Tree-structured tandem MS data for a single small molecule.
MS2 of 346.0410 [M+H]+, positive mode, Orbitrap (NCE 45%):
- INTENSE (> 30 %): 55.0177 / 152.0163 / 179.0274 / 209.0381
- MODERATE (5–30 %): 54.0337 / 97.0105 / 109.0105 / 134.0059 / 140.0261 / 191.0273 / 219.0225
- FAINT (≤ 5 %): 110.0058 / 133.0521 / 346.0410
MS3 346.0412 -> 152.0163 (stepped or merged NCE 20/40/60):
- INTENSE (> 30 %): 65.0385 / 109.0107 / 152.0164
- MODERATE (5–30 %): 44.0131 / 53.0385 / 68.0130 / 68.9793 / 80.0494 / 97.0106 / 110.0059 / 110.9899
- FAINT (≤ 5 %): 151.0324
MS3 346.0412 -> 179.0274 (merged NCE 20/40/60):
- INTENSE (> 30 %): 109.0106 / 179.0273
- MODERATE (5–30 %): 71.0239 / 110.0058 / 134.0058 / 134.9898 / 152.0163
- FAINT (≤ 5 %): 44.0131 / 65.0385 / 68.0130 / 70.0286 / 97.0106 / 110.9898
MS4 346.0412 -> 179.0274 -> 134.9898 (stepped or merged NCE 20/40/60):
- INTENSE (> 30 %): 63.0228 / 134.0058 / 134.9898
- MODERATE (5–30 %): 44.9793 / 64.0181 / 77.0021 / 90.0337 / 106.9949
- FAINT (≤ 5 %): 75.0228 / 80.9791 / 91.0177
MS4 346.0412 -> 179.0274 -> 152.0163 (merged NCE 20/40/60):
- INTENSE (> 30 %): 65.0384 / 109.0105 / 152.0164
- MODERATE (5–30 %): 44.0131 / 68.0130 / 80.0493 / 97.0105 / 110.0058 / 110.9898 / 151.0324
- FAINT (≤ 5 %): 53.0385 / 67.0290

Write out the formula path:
C16H13ClN3O2S+ -(C8H6ClNO)-> C8H7N2OS+ -(CH4N2)-> C7H3OS+
C16H13ClN3O2S+ -(C8H6ClNO)-> C8H7N2OS+ -(CHN)-> C7H6NOS+
What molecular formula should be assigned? C16H12ClN3O2S
Inferred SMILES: C(C(=O)Nc1ccccc1Cl)n1cnc(-c2cccs2)cc1=O
